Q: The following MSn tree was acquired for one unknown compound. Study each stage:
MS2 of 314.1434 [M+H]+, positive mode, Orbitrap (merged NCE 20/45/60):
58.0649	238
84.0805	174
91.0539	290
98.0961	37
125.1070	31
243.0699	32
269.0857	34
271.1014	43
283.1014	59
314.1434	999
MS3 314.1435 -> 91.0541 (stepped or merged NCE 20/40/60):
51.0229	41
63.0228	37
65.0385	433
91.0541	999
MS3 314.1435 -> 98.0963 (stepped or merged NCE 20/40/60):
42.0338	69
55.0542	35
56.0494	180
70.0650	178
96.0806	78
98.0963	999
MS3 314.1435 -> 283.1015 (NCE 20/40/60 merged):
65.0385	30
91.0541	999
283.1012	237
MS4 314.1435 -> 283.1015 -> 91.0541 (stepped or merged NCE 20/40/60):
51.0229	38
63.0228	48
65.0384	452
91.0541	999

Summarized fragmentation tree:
C16H20N5S+ -(C9H13N5S)-> C7H7+
C16H20N5S+ -(C10H8N4S)-> C6H12N+
C16H20N5S+ -(CH5N)-> C15H15N4S+ -(C8H8N4S)-> C7H7+
FORMULA	C16H19N5S
SMILES	N1(C)CCCC(c2nnc3sc(Cc4ccccc4)nn23)C1
